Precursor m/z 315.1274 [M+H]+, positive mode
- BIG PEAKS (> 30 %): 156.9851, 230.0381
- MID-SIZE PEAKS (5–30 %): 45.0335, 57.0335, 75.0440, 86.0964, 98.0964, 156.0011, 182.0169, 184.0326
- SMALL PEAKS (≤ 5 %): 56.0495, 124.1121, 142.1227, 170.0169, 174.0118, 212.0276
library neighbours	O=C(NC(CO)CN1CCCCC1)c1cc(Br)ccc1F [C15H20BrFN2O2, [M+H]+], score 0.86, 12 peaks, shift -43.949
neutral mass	314.1197
formula	C15H20ClFN2O2
fragments	230.0381 C10H10ClFNO2+; 182.0169 C9H6ClFN+; 156.9851 C7H3ClFO+; 156.0011 C7H4ClFN+; 98.0964 C6H12N+; 86.0964 C5H12N+; 57.0335 C3H5O+; 45.0335 C2H5O+
neutral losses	C5H11N (piperidine) to 230.0381
smiles	O=C(NC(CO)CN1CCCCC1)c1cc(F)cc(Cl)c1
instrument	Orbitrap ID-X
collision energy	NCE 45
